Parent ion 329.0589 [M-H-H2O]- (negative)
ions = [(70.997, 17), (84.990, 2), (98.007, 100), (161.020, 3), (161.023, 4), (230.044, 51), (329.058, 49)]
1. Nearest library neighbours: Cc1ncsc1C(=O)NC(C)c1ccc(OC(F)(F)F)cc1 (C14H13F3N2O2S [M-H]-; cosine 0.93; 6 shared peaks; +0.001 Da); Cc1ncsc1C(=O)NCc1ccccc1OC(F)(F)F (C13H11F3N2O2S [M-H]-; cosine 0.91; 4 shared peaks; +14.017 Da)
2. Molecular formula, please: C16H16N2O5S
3. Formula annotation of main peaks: 161.023 C9H5O3-, 98.007 C4H4NS-
4. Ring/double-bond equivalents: 10
5. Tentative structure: COCc1nc(C(=O)NC(C(=O)O)c2ccc3c(c2)CCO3)cs1
6. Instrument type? Bruker timsTOF Pro 2
7. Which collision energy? 20 eV
8. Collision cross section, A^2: 173.6
